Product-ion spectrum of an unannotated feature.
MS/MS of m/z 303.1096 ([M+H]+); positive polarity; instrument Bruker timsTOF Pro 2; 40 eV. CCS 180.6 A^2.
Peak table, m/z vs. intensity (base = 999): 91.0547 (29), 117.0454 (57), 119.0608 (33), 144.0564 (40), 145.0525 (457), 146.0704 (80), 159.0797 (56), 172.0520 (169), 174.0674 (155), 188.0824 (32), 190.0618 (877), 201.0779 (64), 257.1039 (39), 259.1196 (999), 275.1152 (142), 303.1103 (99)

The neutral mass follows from [M+H]+ as 303.1096 - 1.0073 = 302.1023 Da.
Got 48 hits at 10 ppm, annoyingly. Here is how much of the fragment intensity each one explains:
C7H20ClN6O3P +0.1 ppm, 93%
C14H14N4O4 +2.7 ppm, 98%
C8H23N4O2PS2 +7.7 ppm, 85%
Going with C14H14N4O4 here - most fragments fit it, +2.7 ppm off, RDBE 10.
Fragments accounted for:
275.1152 C13H15N4O3+, loss of carbon monoxide (CO)
259.1196 C13H15N4O2+, loss of carbon dioxide (CO2)
201.0779 C10H9N4O+, loss of C4H6O3
174.0674 C9H8N3O+, loss of C5H7NO3
172.0520 C9H6N3O+, loss of C5H9NO3
146.0704 C8H8N3+, loss of C6H7NO4
144.0564 C8H6N3+, loss of C6H9NO4
The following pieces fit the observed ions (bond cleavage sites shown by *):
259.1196 *C1COCCN1C(=O)c1ccc(-n2cncn2)cc1
201.0779 *CN(*)C(=O)c1ccc(-n2cncn2)cc1
174.0674 *C(=O)c1ccc(-n2cncn2)cc1
172.0520 *C(=O)c1ccc(-n2cncn2)cc1
Taken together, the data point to O=C(O)C1COCCN1C(=O)c1ccc(-n2cncn2)cc1 (C14H14N4O4).
